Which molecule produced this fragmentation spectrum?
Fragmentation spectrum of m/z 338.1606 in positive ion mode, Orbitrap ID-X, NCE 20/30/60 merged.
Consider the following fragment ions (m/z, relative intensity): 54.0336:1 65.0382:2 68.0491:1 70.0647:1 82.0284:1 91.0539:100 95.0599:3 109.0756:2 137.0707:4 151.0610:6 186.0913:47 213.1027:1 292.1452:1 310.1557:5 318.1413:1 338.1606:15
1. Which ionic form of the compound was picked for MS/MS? [M+H]+
2. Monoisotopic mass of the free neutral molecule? 337.1539
3. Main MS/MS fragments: 186.0913 C12H12NO+; 151.0610 C6H7N4O+; 91.0539 C7H7+
4. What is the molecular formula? C18H19N5O2
5. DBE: 12
6. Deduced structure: C1(=O)CC(Cn2c(C)cn3nncc3c2=O)CN1Cc1ccccc1
